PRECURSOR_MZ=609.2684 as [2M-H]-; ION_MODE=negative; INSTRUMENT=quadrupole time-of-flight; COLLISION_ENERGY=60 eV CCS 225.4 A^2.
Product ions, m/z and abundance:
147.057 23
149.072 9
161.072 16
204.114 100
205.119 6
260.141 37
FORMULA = C15H19N3O4
SMILES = CC(C(=O)O)C(=O)N1CCN(c2ccc(C(N)=O)cc2)CC1
